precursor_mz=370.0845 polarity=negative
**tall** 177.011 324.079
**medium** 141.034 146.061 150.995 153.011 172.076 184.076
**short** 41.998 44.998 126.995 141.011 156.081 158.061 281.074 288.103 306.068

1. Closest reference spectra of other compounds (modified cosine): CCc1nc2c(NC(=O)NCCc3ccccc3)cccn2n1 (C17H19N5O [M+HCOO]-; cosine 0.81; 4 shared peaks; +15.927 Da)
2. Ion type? [M+HCOO]-
3. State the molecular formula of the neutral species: C19H16ClNO2
4. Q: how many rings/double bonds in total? 12
5. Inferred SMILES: c1cc2c(cc1Cl)C=C(C(=O)Nc1c(C)cccc1C)C=CO2
6. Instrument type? Orbitrap ID-X, MSn scans merged into one pseudo-MS2
7. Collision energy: merged NCE 15/20/40/60
